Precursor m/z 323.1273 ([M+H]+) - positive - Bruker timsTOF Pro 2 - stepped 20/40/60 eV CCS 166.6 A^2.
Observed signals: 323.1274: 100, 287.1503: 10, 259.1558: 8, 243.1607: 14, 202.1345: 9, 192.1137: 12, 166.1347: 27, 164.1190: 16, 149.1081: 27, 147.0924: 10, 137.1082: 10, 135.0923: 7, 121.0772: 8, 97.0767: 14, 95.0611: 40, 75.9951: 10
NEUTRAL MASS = 322.1197
PRECURSOR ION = C15H20ClN4O2+
FRAGMENTS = 166.1347 C9H16N3+; 164.1190 C9H14N3+; 149.1081 C9H13N2+; 97.0767 C5H9N2+; 95.0611 C5H7N2+
FORMULA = C15H19ClN4O2
RDBE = 8
GROUPS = amide; piperidine; pyrazole; aryl chloride
SMILES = Cc1cc(C2CCCN(C(=O)Cc3c(C)noc3Cl)C2)[nH]n1
NAME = 2-(5-chloro-3-methyl-1,2-oxazol-4-yl)-1-[3-(3-methyl-1H-pyrazol-5-yl)piperidin-1-yl]ethan-1-one
